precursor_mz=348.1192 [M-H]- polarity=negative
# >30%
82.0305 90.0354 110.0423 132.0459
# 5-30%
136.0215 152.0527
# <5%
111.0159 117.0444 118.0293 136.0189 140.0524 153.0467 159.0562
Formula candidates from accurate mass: C17H20FN3O2S (+1.3 ppm), C14H21F2N3O3S (-2.0 ppm), C12H15F4N7O (-2.7 ppm), C11H25ClFN3O4S (+7.6 ppm); 76 CHNOPSFCl formulas within 10 ppm. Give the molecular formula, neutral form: C17H20FN3O2S. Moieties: amide; benzene ring; thiazole; aryl fluoride. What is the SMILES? Cc1sc(CCNC(=O)c2cc(NC(C)=O)ccc2F)nc1CC. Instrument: Bruker timsTOF Pro 2. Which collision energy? 60 eV. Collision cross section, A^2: 180.5.
